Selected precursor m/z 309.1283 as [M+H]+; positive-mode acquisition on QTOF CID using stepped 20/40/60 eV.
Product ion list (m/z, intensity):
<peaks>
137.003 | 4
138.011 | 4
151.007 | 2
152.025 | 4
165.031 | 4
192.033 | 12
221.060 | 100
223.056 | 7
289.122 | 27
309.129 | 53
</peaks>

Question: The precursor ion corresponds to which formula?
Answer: C15H19ClFN4+
Question: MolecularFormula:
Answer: C15H18ClFN4
Question: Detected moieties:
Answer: aniline nitrogen; benzene ring; piperidine; aryl chloride
Question: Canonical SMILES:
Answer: Cn1c(-c2ccccc2Cl)nnc1N1CCC(C)(F)CC1
